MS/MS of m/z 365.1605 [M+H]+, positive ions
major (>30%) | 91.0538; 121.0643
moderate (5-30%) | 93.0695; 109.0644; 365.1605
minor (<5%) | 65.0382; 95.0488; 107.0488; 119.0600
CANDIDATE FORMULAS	C17H24ClF3N2O (+0.8 ppm), C20H20N4O3 (-0.9 ppm), C13H26F2O9 (-3.5 ppm); 39 CHNOPSFCl formulas within 5 ppm
FORMULA	C20H20N4O3
FRAGMENTS	121.0643 C8H9O+; 119.0600 C7H7N2+; 109.0644 C7H9O+; 93.0695 C7H9+; 91.0538 C7H7+
RDBE	13
SMILES	COc1ccccc1Cn1cnc2cc(C(=O)N3CCNC(=O)C3)ccc21
INSTRUMENT	Orbitrap ID-X
COLLISION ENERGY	stepped or merged NCE 20/30/60
